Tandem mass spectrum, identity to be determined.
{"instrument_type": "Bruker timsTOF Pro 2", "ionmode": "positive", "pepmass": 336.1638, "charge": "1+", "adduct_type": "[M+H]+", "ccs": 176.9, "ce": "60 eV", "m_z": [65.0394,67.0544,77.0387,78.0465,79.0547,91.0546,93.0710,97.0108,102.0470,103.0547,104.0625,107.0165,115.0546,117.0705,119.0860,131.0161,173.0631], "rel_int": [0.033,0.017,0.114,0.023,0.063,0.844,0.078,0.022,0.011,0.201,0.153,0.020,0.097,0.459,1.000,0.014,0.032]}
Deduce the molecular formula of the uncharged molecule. C18H25NO3S
Compound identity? 3-cyclopropyl-4-[2-(2-ethylphenyl)acetyl]-1lambda6,4-thiazepane-1,1-dione
Can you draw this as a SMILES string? C1CCS(=O)(=O)CC(C2CC2)N1C(=O)Cc1ccccc1CC
